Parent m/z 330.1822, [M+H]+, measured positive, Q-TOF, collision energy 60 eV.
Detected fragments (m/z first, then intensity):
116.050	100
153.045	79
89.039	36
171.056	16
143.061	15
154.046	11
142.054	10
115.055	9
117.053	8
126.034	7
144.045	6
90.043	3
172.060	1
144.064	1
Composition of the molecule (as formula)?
C18H23N3O3
Compound:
2-[(propan-2-yloxy)methyl]-4-[2-(1H-pyrazol-4-yl)benzoyl]morpholine
Any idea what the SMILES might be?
CC(C)OCC1CN(C(=O)c2ccccc2-c2cn[nH]c2)CCO1
